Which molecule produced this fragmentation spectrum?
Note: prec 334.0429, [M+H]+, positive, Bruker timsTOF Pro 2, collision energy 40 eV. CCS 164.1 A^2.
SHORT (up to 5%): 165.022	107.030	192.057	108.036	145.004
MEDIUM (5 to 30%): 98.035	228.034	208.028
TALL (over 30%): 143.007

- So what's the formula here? C12H13ClFN3O3S
- Give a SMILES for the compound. CCCn1c(O)nnc1S(=O)(=O)Cc1ccc(F)cc1Cl
